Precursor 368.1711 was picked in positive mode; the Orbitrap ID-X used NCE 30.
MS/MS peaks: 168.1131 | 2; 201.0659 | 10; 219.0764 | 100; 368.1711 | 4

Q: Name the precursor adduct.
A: [M+H]+
Q: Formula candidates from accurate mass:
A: C11H25N7O5S (+0.1 ppm), C19H21N5O3 (-1.7 ppm), C17H20F3N5O (+5.0 ppm); 30 CHNOPSFCl formulas within 5 ppm
Q: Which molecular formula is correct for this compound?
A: C19H21N5O3
Q: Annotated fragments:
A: 201.0659 C11H9N2O2+
Q: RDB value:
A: 12
Q: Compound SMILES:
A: n1oc(C2CCN(C(=O)c3cc(=O)n(-c4ccc(C)cc4)[nH]3)CC2)nc1C
